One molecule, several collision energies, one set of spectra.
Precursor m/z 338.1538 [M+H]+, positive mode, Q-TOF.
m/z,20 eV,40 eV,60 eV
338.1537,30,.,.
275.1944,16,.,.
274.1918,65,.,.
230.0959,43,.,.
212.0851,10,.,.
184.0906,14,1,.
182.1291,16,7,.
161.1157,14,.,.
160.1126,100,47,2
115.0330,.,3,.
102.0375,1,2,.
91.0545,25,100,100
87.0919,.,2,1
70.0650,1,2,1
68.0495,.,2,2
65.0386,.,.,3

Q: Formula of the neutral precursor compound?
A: C16H23N3O3S
Q: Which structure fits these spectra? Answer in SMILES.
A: O=C(C1CCCN1S(=O)(=O)Cc1ccccc1)N1CCNCC1
Q: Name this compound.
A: 1-(1-phenylmethanesulfonylpyrrolidine-2-carbonyl)piperazine
